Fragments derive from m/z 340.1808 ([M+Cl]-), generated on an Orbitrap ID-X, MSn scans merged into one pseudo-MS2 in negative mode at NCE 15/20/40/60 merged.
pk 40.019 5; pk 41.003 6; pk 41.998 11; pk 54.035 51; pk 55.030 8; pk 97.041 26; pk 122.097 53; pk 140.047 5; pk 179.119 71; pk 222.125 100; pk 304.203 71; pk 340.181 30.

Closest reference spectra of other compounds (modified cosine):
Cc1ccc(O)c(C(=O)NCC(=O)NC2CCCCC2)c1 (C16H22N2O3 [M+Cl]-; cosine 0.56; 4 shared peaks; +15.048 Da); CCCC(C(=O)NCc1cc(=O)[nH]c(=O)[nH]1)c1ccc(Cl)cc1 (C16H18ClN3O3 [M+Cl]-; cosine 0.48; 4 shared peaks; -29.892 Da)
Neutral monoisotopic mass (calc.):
305.2103
Which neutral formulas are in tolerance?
C14H28FN3O3 (-0.2 ppm), C10H27N9S (+1.3 ppm), C15H32NO3P (-1.9 ppm), C17H27N3O2 (+3.5 ppm); 5 CHNOPSFCl formulas within 5 ppm
Elemental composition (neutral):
C17H27N3O2
Write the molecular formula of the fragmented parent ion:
C17H27ClN3O2-
Major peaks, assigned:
304.203 C17H26N3O2-; 222.125 C11H16N3O2-; 179.119 C10H15N2O-; 140.047 C5H6N3O2-; 41.998 CNO-
Functional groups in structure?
pyrimidine
Top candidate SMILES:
CNc1cc(=O)n(C2CCCCC2)c(=O)n1C1CCCCC1
